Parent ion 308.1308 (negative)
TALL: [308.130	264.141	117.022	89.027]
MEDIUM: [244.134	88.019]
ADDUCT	[M-H]-
CANDIDATE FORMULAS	C16H20FNO4 (+1.4 ppm), C12H19N7OS (+2.9 ppm), C6H19ClF3N9 (-7.5 ppm), C14H28ClNS2 (+9.4 ppm); 30 CHNOPSFCl formulas within 10 ppm
FORMULA	C16H20FNO4
PRECURSOR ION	C16H19FNO4-
NEUTRAL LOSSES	CO2 (carbon dioxide) to 264.141
SMILES	COCC1(NC(=O)c2ccc(C(=O)O)cc2F)CCCCC1
INSTRUMENT	Bruker timsTOF Pro 2
COLLISION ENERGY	20/40/60 eV combined
CCS	182.7
